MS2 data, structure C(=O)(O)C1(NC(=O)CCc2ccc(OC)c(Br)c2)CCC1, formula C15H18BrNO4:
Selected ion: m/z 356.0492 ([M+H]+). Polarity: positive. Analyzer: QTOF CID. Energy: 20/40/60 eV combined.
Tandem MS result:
above 30% of base peak: m/z 70.0655 [C4H8N+], 116.0714 [C5H10NO2+], 198.9764 [C8H8BrO+]
5-30%: m/z 77.0391 [C6H5+], 98.0608 [C5H8NO+], 105.0342 [C7H5O+], 310.0442 [C14H17BrNO2+]
below 5%: m/z 99.0444 [C5H7O2+], 134.0738 [C9H10O+], 356.0507 [C15H19BrNO4+]
Collision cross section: 167.7
